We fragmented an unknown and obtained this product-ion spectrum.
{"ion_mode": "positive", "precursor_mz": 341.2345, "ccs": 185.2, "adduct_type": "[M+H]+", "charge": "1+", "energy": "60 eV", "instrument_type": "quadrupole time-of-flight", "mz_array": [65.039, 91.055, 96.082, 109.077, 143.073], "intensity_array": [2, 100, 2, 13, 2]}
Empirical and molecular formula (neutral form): C20H28N4O. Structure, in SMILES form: N(Cc1cc(C)nn1C)C(=O)C1(C)CCN(Cc2ccccc2)CC1.
